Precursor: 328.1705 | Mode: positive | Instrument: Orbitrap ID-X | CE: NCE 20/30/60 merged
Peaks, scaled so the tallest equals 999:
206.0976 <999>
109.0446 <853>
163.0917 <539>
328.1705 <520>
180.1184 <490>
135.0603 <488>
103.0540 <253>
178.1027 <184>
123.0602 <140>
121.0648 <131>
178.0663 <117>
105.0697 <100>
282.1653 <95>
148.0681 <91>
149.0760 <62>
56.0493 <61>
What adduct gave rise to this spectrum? [M+H]+. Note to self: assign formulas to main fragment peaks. 206.0976 C12H13FNO+; 180.1184 C11H15FN+; 163.0917 C11H12F+; 135.0603 C9H8F+; 109.0446 C7H6F+. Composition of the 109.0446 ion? C7H6F+. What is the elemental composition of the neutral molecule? C20H22FNO2. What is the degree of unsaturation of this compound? 10. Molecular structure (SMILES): O=C(C(O)Cc1ccccc1)N1CCC(c2ccc(F)cc2)CC1.
